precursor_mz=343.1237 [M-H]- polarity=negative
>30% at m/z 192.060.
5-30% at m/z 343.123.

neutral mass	344.1307
candidate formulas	C17H17F5N2 (-0.6 ppm), C17H20N4O2S (+0.8 ppm), C15H27Cl2FO3 (-3.3 ppm), C11H20ClF3N6O (-8.6 ppm); 72 CHNOPSFCl formulas within 10 ppm
formula	C17H20N4O2S
rdbe	10
smiles	CCc1cc2c(N(C)Cc3c[nH]c(C)c(OC)c3=O)ncnc2s1
instrument	Bruker timsTOF Pro 2
collision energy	20 eV
ccs	181.2
